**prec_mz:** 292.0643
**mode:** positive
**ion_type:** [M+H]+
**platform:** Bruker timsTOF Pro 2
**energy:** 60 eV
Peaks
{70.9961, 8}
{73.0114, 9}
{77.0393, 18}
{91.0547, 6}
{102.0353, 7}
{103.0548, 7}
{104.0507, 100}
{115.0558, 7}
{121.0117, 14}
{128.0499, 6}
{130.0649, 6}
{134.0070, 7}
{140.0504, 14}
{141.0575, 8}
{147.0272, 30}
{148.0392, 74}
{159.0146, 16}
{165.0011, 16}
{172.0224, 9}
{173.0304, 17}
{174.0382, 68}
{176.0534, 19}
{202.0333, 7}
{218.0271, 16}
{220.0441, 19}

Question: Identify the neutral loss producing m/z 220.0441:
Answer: C3H4O2
Question: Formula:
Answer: C14H13NO4S
Question: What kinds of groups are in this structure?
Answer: carboxylic acid, ester, benzene ring, thiazole
Question: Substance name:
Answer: 3-[5-(ethoxycarbonyl)-4-methyl-1,3-thiazol-2-yl]benzoic acid
Question: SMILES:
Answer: CCOC(=O)c1sc(-c2cccc(C(=O)O)c2)nc1C
